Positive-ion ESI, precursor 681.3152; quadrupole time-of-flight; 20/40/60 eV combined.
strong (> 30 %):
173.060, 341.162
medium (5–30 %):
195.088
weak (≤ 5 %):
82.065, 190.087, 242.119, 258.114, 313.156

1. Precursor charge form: [2M+H]+
2. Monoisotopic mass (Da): 340.1535
3. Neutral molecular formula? C18H20N4O3
4. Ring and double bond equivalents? 11
5. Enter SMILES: Cc1c(C(=O)N2CCC(O)(Cn3ccnn3)C2)oc2c(C)cccc12
